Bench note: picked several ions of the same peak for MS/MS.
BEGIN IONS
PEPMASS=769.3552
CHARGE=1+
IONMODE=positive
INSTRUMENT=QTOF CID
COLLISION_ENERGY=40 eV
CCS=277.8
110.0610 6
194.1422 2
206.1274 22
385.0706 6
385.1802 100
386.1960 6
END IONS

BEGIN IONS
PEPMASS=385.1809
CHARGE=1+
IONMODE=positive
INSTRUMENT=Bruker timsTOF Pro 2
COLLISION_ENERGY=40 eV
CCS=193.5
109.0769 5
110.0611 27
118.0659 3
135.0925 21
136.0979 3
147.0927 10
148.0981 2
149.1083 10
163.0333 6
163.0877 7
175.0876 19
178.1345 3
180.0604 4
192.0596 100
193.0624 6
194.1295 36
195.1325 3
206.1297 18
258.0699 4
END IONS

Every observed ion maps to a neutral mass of 384.1740 from 769.3552 as [2M+H]+; 384.1736 from 385.1809 as [M+H]+.
1. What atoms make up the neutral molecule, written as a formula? C19H24N6OS
2. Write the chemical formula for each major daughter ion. from the [M+H]+ precursor, 194.1295 C10H16N3O+, 192.0596 C9H10N3S+, 175.0876 C10H11N2O+, 135.0925 C8H11N2+, 110.0611 C6H8NO+
3. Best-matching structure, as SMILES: CCc1cc2c(NCC3CC(=O)N(C)C3c3cnn(C)c3C)ncnc2s1
